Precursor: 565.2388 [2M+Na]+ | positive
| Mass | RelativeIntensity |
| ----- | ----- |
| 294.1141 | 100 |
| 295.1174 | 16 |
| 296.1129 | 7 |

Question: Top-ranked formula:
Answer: C13H21NO3S
Question: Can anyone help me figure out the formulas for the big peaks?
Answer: 294.1141 C13H21NNaO3S+
Question: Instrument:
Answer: Bruker timsTOF Pro 2
Question: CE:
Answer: 20 eV
Question: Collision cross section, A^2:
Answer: 246.3
